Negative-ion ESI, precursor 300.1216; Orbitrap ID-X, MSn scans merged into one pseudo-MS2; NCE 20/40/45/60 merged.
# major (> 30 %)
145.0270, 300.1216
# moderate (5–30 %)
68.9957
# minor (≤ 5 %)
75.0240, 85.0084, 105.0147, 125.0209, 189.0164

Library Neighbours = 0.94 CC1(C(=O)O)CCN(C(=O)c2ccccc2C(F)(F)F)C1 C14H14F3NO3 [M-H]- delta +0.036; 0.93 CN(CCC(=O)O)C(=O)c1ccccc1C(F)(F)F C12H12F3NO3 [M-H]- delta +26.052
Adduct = [M-H]-
Formula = C15H18F3NO2
Smiles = CC1(CNC(=O)c2cccc(C(F)(F)F)c2)CCOCC1
